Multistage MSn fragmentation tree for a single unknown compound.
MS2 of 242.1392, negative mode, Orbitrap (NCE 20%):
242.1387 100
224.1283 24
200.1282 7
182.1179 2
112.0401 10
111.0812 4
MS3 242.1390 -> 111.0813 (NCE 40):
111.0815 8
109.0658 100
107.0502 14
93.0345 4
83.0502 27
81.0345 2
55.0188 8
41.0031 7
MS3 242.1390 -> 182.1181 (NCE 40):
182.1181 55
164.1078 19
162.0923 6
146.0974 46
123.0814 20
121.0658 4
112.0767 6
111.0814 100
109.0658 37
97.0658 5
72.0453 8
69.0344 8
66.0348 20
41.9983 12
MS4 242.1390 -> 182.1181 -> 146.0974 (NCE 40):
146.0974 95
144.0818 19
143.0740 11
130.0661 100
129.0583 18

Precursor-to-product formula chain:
C12H20NO4- -(C5H9NO3)-> C7H11O-
C12H20NO4- -(C2H4O2)-> C10H16NO2- -(H4O2)-> C10H12N-
Identify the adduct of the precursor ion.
[M-H]-
Which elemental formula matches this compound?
C12H21NO4
Compound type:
Fatty acids and conjugates
Q: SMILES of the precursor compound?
CC(=O)NC(C)C(=O)CCCCC(C)C(=O)O
